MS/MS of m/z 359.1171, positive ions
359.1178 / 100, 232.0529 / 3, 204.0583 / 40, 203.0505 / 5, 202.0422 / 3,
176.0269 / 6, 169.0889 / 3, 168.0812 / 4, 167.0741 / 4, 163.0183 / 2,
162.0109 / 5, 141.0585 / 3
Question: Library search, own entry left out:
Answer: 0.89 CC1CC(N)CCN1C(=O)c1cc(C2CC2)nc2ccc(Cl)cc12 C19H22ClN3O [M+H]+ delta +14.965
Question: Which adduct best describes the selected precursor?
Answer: [M+H]+
Question: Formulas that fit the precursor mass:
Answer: C13H22F3N2O2PS (+1.8 ppm), C25H14N2O (-2.2 ppm), C19H19ClN2O3 (+3.9 ppm); 100 CHNOPSFCl formulas within 10 ppm
Question: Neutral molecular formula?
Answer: C19H19ClN2O3
Question: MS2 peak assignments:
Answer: 204.0583 C12H11ClN+, 176.0269 C10H7ClN+, 162.0109 C9H5ClN+
Question: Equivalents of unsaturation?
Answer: 11
Question: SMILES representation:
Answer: O=C(O)C1CCN(C(=O)c2cc(C3CC3)nc3ccc(Cl)cc23)CC1
Question: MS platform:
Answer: Bruker timsTOF Pro 2
Question: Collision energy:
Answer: 20/40/60 eV combined
Question: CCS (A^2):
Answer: 187.4
